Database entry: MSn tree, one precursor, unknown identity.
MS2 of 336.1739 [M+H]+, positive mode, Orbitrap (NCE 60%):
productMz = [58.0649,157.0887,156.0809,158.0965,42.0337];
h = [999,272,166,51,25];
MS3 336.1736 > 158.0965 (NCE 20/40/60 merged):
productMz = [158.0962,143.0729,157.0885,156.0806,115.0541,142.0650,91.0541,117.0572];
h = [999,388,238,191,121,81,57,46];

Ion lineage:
C17H26N3O2S+ -(C6H14N2O2S)-> C11H12N+
FORMULA: C17H25N3O2S
NAME: Almotriptan
SMILES: CN(C)CCc1c[nH]c2ccc(CS(=O)(=O)N3CCCC3)cc12
